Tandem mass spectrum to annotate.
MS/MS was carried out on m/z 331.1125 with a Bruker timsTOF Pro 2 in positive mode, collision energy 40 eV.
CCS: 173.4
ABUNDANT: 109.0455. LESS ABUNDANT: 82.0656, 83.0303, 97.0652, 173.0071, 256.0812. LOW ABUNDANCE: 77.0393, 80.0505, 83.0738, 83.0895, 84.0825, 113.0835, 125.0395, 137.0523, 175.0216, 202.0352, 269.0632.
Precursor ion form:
[M+H]+
Best-fit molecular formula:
C14H19FN2O4S
Any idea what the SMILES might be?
Cc1ccc(F)cc1S(=O)(=O)NCC1(C(N)=O)CCOCC1
